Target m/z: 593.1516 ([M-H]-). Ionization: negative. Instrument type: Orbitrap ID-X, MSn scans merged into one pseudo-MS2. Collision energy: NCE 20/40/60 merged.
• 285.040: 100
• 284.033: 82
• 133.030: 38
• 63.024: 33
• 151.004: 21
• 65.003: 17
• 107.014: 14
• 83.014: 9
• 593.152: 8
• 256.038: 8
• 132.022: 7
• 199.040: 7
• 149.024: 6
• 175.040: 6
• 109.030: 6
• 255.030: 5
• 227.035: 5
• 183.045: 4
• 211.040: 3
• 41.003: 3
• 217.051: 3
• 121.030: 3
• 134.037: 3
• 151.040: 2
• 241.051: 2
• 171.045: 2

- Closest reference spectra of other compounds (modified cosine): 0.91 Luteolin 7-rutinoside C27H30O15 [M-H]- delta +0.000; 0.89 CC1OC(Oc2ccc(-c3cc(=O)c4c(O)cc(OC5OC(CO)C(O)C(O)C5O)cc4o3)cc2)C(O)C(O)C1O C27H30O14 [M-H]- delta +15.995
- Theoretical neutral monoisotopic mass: 594.1585
- Formulas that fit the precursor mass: C27H30O15 (+0.7 ppm), C17H36ClN8O7PS2 (+2.4 ppm), C18H35ClF3N2O12P (+3.5 ppm); 447 CHNOPSFCl formulas within 5 ppm
- Deduce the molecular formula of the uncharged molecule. C27H30O15
- Fragmentation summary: 285.040 C15H9O6-; 284.033 C15H8O6-; 133.030 C8H5O2-
- Into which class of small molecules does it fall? Flavonoids / Flavonoid glycosides
- NP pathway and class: Shikimates and Phenylpropanoids > Flavonoids
- Functional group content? phenol; alcohol; glycoside; benzene ring
- What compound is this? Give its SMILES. CC1OC(OC2C(Oc3cc(O)c4c(=O)cc(-c5ccc(O)c(O)c5)oc4c3)OC(CO)C(O)C2O)C(O)C(O)C1O
- Common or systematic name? Lonicerin
